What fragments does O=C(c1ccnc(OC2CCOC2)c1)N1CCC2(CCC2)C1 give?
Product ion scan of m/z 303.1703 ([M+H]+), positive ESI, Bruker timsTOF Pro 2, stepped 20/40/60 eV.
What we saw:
pico m/z 71.0492, int. 3 C4H7O+
pico m/z 78.0341, int. 2 C5H4N+
pico m/z 82.0654, int. 4 C5H8N+
pico m/z 94.0288, int. 3 C5H4NO+
pico m/z 95.0367, int. 3 C5H5NO+
pico m/z 96.0447, int. 10 C5H6NO+
pico m/z 122.0243, int. 7 C6H4NO2+
pico m/z 124.0393, int. 4 C6H6NO2+
pico m/z 187.0875, int. 3 C11H11N2O+
pico m/z 205.0980, int. 27 C11H13N2O2+
pico m/z 233.1292, int. 100 C13H17N2O2+
pico m/z 303.1708, int. 33 C17H23N2O3+
Collision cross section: 178.4
